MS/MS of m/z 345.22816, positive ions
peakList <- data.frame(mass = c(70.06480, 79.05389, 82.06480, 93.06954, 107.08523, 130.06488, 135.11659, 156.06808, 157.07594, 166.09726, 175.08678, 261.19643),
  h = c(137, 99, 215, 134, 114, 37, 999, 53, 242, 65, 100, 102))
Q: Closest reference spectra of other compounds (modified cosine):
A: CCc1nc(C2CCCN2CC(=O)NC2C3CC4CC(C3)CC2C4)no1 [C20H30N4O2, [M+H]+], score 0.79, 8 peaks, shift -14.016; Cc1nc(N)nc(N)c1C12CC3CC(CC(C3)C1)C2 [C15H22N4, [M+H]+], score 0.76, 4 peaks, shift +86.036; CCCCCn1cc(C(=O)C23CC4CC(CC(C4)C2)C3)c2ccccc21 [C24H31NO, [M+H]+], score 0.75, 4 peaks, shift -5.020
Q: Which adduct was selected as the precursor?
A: [M+H]+
Q: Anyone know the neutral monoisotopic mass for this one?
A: 344.2212
Q: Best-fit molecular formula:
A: C19H28N4O2
Q: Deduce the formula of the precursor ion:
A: C19H29N4O2+
Q: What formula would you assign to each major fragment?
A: 135.11659 C10H15+, 82.06480 C5H8N+, 70.06480 C4H8N+
Q: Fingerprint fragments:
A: 70.06480 = pyrrolinium (proline/pyrrolidine immonium)
Q: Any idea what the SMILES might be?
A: Cc1nc(C2CCCN2CC(=O)NC2C3CC4CC(C3)CC2C4)no1
Q: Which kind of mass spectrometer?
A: Orbitrap ID-X
Q: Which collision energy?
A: NCE 60%
